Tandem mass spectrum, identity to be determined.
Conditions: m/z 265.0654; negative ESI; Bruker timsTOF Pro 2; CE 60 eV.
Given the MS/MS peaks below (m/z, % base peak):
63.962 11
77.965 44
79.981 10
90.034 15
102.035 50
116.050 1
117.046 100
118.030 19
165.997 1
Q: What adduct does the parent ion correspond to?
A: [M-H]-
Q: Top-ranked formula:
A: C12H14N2O3S
Q: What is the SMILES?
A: CC1(O)CC(NS(=O)(=O)c2cccc(C#N)c2)C1
Q: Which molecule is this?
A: 3-cyano-N-[(1r,3s)-3-hydroxy-3-methylcyclobutyl]benzene-1-sulfonamide
